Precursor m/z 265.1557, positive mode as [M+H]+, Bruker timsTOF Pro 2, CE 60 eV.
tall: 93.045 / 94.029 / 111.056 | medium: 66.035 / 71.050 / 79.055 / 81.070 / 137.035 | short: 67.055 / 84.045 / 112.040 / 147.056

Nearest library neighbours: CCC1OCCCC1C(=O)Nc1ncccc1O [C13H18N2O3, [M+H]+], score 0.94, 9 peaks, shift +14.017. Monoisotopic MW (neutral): 264.1474. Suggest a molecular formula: C14H20N2O3. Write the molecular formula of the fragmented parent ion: C14H21N2O3+. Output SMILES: CC(C)C1OCCCC1C(=O)Nc1ncccc1O.
